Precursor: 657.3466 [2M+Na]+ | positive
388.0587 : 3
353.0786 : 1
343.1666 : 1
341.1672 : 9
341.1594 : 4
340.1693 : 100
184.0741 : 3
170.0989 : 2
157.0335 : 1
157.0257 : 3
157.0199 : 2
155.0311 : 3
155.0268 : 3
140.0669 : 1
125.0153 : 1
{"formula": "C19H24FNO2", "smiles": "O=C(NCCc1cccc(F)c1)C12CC3CC(CC(O)(C3)C1)C2", "name": "N-[2-(3-fluorophenyl)ethyl]-3-hydroxyadamantane-1-carboxamide", "instrument": "Bruker timsTOF Pro 2", "collision_energy": "60 eV", "ccs": "244.1"}
